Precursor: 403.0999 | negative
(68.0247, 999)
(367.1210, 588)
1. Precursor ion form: [M+Cl]-
2. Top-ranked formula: C19H20N4O2S
3. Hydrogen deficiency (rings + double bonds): 12
4. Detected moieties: aniline nitrogen; sulfonamide; benzene ring
5. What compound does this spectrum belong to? N-{4-[(1H-1,2,4-TRIAZOL-1-YL)METHYL]PHENYL}-5,6,7,8-TETRAHYDRONAPHTHALENE-2-SULFONAMIDE
6. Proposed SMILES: O=S(=O)(Nc1ccc(Cn2cncn2)cc1)c1ccc2c(c1)CCCC2
7. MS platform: Orbitrap ID-X
8. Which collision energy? NCE 20/30/60 merged
